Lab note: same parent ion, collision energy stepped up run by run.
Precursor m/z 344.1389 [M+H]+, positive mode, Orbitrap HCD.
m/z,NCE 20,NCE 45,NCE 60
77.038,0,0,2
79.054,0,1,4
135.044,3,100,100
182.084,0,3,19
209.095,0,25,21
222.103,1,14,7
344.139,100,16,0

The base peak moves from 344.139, C21H18N3O2+, at the lowest energy to 135.044, C8H7O2+, at the highest.
Formula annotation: C21H17N3O2. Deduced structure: c1cc(NCc2ccc3c(c2)OCO3)cc(-c2nc3ccccc3[nH]2)c1.
